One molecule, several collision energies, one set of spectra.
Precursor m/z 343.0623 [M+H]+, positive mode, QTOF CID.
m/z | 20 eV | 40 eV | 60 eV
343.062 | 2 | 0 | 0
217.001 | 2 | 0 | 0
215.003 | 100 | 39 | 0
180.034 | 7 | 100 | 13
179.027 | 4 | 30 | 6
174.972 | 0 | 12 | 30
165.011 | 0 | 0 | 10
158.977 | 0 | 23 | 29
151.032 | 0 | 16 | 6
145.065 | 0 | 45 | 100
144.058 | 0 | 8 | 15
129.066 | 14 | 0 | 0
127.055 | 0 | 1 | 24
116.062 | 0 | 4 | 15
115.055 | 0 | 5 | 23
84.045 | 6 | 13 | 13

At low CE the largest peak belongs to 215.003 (C10H9Cl2O+); by high CE, 145.065 (C10H9O+) is largest.
1. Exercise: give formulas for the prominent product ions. 215.003 C10H9Cl2O+; 179.027 C10H8ClO+; 174.972 C7H5Cl2O+; 158.977 C7H5Cl2+; 151.032 C9H8Cl+; 145.065 C10H9O+; 129.066 C5H9N2O2+; 84.045 C4H6NO+
2. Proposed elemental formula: C15H16Cl2N2O3
3. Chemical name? (2R)-N-(8,9-dichloro-2,3,4,5-tetrahydro-1-benzoxepin-5-yl)-5-oxopyrrolidine-2-carboxamide
4. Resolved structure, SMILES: O=C1CCC(C(=O)NC2CCCOc3c2ccc(Cl)c3Cl)N1
